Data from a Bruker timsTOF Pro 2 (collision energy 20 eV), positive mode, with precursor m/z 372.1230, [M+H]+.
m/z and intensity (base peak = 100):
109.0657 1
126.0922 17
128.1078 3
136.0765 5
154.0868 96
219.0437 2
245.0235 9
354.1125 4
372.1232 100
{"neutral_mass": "371.1149", "precursor_ion": "C18H19ClN5O2+", "fragments": "354.1125 C18H17ClN5O+; 245.0235 C11H6ClN4O+; 154.0868 C8H12NO2+; 136.0765 C8H10NO+; 126.0922 C7H12NO+", "neutral_losses": "H2O (water) to 354.1125", "formula": "C18H18ClN5O2", "rdbe": "12", "groups": "alcohol, nitrile, urea, benzene ring, pyrrolidine, pyrazole, aryl chloride", "smiles": "c1(C#N)cc(Cl)ccc1-n1ccc(NC(=O)N2CCC3CCC(O)C32)n1"}
